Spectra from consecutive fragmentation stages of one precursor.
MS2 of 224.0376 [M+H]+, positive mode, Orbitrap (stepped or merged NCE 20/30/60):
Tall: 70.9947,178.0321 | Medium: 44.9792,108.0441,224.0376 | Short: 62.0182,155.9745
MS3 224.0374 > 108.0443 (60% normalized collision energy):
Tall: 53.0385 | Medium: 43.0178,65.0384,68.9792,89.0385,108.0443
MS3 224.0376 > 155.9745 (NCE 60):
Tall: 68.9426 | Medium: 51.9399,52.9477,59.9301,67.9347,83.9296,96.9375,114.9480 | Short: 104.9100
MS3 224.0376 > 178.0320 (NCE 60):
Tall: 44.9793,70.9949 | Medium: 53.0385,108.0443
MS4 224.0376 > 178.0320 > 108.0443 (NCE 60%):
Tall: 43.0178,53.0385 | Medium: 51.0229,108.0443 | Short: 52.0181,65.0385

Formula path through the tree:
C10H10NO3S+ -(CH2O2)-> C9H8NOS+
Q: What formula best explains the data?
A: C10H9NO3S
Q: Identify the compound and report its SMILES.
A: Cc1ccc(-c2nc(CC(=O)O)cs2)o1
